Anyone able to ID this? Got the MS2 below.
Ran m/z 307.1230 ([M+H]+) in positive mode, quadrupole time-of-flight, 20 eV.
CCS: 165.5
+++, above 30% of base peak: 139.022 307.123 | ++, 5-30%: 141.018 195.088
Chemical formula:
C14H18N4O2S
Q: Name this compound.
4-(3-ethylthiophene-2-carbonyl)-2-(4-methyl-4H-1,2,4-triazol-3-yl)morpholine
2D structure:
CCc1ccsc1C(=O)N1CCOC(c2nncn2C)C1
